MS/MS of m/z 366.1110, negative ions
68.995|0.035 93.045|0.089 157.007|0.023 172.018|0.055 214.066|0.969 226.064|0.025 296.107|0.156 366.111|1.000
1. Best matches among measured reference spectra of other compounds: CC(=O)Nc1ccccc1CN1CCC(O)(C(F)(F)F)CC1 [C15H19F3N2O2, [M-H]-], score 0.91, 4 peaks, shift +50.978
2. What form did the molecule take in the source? [M-H]-
3. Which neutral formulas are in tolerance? C14H20F3N3O3S (+1.4 ppm), C16H21N3O5S (-5.2 ppm), C14H15F2N7O3 (-5.9 ppm), C14H26NO6PS (-9.7 ppm); 101 CHNOPSFCl formulas within 10 ppm
4. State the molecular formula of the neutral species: C14H20F3N3O3S
5. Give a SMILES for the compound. CC(C)NS(=O)(=O)c1cccnc1N1CCC(O)(C(F)(F)F)CC1
6. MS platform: Bruker timsTOF Pro 2
7. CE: 20/40/60 eV combined
8. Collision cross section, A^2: 179.7
